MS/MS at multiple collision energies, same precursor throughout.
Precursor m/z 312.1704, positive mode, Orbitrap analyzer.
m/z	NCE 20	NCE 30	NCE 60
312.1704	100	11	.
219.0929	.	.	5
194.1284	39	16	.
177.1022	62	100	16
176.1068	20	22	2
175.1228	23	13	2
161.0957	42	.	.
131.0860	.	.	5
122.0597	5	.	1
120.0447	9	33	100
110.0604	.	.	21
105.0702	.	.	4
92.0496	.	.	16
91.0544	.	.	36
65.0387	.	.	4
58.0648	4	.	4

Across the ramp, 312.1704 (C18H22N3O2+) is the base peak at the low end and 120.0447 (C7H6NO+) at the high end.
Question: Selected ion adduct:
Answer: [M+H]+
Question: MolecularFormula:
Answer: C18H21N3O2
Question: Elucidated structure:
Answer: Cc1ccc(C(=O)NCCCNC(=O)Cc2ccccc2)cn1
